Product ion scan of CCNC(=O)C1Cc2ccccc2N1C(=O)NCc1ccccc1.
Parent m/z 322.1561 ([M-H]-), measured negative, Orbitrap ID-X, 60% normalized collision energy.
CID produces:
116.051 100 C8H6N-
118.066 6 C8H8N-
144.046 19 C9H6NO-
171.093 4 C11H11N2-
189.104 10 C11H13N2O-
